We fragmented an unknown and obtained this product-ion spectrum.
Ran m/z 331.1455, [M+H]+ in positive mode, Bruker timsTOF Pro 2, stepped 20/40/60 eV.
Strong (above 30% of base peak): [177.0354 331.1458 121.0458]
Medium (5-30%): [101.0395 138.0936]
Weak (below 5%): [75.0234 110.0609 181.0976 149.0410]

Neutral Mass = 330.1380
Precursor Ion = C18H20FN2O3+
Formula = C18H19FN2O3
Smiles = Cc1ccc(F)c2oc(C(=O)N3CCCC4C(=O)N(C)CC43)cc12
